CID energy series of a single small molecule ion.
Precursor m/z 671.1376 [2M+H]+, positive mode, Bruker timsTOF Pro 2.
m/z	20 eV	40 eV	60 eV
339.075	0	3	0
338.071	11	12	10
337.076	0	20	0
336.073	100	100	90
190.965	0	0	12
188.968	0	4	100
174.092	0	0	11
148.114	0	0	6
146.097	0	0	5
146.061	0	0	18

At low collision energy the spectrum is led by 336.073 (C16H18NO3S2+); at high energy, 188.968 (C6H5O3S2+) takes over.
- Annotate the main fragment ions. 336.073 C16H18NO3S2+; 188.968 C6H5O3S2+; 174.092 C11H12NO+; 146.061 C9H8NO+
- Which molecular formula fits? C16H17NO3S2
- Propose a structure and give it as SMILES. Cc1ccc2c(c1)N(C(=O)c1csc(S(C)(=O)=O)c1)CCC2
- Compound: 1-(5-methanesulfonylthiophene-3-carbonyl)-7-methyl-1,2,3,4-tetrahydroquinoline
